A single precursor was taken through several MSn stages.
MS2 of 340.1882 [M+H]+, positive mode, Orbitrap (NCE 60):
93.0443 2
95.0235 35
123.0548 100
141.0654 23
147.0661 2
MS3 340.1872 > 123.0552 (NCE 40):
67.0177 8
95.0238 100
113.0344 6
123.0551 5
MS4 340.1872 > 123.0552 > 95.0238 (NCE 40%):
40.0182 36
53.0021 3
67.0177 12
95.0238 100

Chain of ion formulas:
C17H22N7O+ -(C11H15N5)-> C6H7N2O+ -(C2H4)-> C4H3N2O+
1. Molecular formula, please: C17H21N7O
2. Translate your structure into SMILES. CCn1ccc(C(=O)N2CCCN(c3nnc4ccccn34)CC2)n1
